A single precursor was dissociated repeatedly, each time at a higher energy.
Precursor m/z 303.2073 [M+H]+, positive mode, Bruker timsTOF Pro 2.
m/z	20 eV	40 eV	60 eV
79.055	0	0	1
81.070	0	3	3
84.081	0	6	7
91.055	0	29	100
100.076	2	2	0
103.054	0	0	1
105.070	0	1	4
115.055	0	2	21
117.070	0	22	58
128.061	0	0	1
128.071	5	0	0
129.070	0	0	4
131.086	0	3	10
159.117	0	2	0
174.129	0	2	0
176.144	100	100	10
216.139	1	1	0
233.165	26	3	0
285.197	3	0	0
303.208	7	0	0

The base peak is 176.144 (C12H18N+) when the collision energy is low and 91.055 (C7H7+) when it is high.
Q: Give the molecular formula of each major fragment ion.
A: 233.165 C14H21N2O+, 176.144 C12H18N+, 131.086 C10H11+, 117.070 C9H9+, 115.055 C9H7+, 91.055 C7H7+
Q: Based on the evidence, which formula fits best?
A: C18H26N2O2
Q: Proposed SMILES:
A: CCCC(=O)NCC(=O)N1CCCCC1Cc1ccccc1
